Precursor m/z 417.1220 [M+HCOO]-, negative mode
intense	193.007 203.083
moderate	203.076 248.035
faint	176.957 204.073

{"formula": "C20H21ClN2O3", "precursor_ion": "C21H22ClN2O5-", "fragments": "203.083 C11H11N2O2-, 193.007 C10H6ClO2-", "smiles": "CC(c1ccccc1)N(CC(N)=O)C(=O)Cc1cc(Cl)cc2c1OCC2", "name": "2-[2-(5-chloro-2,3-dihydro-1-benzofuran-7-yl)-N-[(1R)-1-phenylethyl]acetamido]acetamide", "instrument": "Bruker timsTOF Pro 2", "collision_energy": "stepped 20/40/60 eV", "ccs": "267.7"}
